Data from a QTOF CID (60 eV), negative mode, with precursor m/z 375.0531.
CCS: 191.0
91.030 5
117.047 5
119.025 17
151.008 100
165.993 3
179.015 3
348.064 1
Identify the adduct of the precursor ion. [M-H]-. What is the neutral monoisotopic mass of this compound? 376.0606. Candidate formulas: C16H14Cl2N6O (-0.6 ppm), C10H16Cl2F2N6O3 (-6.7 ppm), C10H14FN8O3PS (-7.3 ppm), C17H6F2N8O (-7.7 ppm); 174 CHNOPSFCl formulas within 10 ppm. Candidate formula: C16H14Cl2N6O. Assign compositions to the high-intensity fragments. 151.008 C7H4ClN2-. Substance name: 2-[5-(4-chlorophenyl)-2H-1,2,3,4-tetrazol-2-yl]-N-[(1S)-1-(5-chloropyridin-2-yl)ethyl]acetamide. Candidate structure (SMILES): CC(NC(=O)Cn1nnc(-c2ccc(Cl)cc2)n1)c1ccc(Cl)cn1.
